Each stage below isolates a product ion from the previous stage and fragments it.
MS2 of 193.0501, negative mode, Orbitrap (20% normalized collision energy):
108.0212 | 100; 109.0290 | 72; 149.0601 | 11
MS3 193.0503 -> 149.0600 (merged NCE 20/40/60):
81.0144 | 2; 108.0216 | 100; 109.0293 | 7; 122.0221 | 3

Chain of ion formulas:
C10H9O4- -(CO2)-> C9H9O2-
Q: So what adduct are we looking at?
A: [M-H]-
Q: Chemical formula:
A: C10H10O4
Q: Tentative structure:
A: O=C(O)CC1COc2ccccc2O1
